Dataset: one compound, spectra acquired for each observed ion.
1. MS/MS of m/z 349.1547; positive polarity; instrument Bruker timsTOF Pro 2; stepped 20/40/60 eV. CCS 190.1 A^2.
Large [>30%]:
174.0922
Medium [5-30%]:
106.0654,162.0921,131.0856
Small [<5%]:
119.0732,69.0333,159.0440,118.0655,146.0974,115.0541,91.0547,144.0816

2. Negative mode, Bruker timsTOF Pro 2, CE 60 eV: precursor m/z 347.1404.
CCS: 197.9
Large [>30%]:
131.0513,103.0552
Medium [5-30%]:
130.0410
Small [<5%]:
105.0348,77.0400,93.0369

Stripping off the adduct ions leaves 348.1474 from 349.1547 as [M+H]+, 348.1477 from 347.1404 as [M-H]-.
Formula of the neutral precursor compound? C21H20N2O3. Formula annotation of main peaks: from the [M-H]- precursor, 131.0513 C9H7O-, 130.0410 C9H6O-, 105.0348 C7H5O-, 103.0552 C8H7-, 77.0400 C6H5-. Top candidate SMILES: C1(=O)CCCN1c1ccc(CNC(=O)C2=Cc3ccccc3OC2)cc1.
